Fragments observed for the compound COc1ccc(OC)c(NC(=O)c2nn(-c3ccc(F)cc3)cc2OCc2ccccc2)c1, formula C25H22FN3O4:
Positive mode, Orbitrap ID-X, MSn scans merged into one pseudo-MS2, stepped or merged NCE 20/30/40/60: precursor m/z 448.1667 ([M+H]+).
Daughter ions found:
mz = [205.0408, 91.0540, 122.0399, 123.0352, 223.0515, 65.0385, 113.0396, 269.1087, 75.0228, 448.1689, 138.0547, 244.1334, 166.0863, 95.0291, 191.0614, 153.0783]
rel_int = [1.00, 0.81, 0.70, 0.52, 0.31, 0.29, 0.28, 0.27, 0.27, 0.15, 0.09, 0.09, 0.08, 0.07, 0.07, 0.07]
